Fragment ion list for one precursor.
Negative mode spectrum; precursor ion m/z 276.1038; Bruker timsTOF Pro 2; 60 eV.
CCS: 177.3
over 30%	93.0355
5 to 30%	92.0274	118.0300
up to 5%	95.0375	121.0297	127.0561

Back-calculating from [M-H]-, 276.1038 + 1.0073 yields a neutral mass of 277.1111 Da.
Mass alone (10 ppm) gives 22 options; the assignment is C18H15NO2, error +2.9 ppm, RDBE 12.
Product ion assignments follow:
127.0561 C10H7-, loss of C8H7NO2
121.0297 C7H5O2-, loss of C11H9N
118.0300 C7H4NO-, loss of C11H10O
93.0355 C6H5O-, loss of C12H9NO
92.0274 C6H4O-, loss of C12H10NO
Substructures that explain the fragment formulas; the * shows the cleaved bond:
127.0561 *c1ccc2ccccc2c1
121.0297 *C(=O)c1cccc(O)c1
118.0300 *NC(=O)c1cccc(*)c1
93.0355 *c1cccc(O)c1
The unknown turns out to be 3-hydroxy-N-[(naphthalen-2-yl)methyl]benzamide; its formula is C18H15NO2 and its SMILES is c1c(O)cccc1C(=O)NCc1ccc2ccccc2c1.
